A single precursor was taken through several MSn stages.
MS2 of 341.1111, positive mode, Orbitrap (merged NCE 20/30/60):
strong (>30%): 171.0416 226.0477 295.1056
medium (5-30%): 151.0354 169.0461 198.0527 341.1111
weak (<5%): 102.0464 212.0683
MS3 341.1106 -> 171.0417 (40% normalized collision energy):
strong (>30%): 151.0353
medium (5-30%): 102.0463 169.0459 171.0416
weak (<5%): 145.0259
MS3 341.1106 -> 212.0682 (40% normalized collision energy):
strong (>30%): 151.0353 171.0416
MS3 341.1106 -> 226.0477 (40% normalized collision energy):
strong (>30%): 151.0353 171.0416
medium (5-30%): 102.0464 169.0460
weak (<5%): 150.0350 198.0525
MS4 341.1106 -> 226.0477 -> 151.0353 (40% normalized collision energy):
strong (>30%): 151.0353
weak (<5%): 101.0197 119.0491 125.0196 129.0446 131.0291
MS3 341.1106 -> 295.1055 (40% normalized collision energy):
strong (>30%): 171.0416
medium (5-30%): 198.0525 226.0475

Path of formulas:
C16H16F3N2O3+ -(C5H9NO2)-> C11H7F3NO+
C16H16F3N2O3+ -(CH2O2)-> C15H14F3N2O+
How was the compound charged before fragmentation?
[M+H]+
Which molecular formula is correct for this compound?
C16H15F3N2O3
Please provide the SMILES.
c1(C(F)(F)F)ccccc1-c1nc(CN2CCCC2C(=O)O)co1
